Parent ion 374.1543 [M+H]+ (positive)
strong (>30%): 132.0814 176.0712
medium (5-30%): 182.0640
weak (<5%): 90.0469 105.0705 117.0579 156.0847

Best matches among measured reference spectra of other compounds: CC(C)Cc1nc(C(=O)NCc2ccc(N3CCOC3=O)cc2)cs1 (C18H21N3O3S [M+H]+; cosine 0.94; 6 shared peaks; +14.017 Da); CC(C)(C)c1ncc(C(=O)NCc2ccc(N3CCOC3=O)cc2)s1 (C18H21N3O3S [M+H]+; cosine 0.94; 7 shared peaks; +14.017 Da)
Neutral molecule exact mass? 373.1460
Formula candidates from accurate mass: C13H22F3N3O6 (+2.6 ppm), C19H23N3O3S (+2.7 ppm), C11H19N9O6 (+3.2 ppm), C17H20FN7S (-3.9 ppm), C21H21F2NO3 (-5.2 ppm); 84 CHNOPSFCl formulas within 10 ppm
What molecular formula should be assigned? C19H23N3O3S
Common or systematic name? 2-methyl-4-(2-methylpropyl)-N-{[4-(2-oxo-1,3-oxazolidin-3-yl)phenyl]methyl}-1,3-thiazole-5-carboxamide
Predicted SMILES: Cc1nc(CC(C)C)c(C(=O)NCc2ccc(N3CCOC3=O)cc2)s1
Instrument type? Bruker timsTOF Pro 2
CE: 40 eV
Collision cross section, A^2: 180.4
